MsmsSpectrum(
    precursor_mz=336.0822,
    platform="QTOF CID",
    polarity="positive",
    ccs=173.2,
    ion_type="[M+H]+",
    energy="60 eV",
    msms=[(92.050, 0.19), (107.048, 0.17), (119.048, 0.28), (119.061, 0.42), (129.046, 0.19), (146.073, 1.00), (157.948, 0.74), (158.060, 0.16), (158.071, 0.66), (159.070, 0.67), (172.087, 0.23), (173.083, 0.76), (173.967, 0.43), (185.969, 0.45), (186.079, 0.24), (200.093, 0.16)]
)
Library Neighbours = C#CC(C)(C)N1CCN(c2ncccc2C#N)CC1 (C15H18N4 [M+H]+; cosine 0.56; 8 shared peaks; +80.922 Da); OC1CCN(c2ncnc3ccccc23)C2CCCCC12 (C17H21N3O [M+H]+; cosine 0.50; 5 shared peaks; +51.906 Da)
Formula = C14H18BrN5
Fragments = 173.967 C4H5BrN3+; 157.948 C4H3BrN2+; 119.061 C7H7N2+; 119.048 C6H5N3+; 92.050 C6H6N+
Smiles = CC(C)Cn1ncc(Nc2ncncc2Br)c1C1CC1
